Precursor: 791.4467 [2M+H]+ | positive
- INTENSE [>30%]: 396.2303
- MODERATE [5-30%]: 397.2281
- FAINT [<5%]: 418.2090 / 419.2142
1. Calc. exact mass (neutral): 395.2209
2. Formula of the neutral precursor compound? C23H29N3O3
3. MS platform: Bruker timsTOF Pro 2
4. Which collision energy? 20 eV
5. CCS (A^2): 279.1
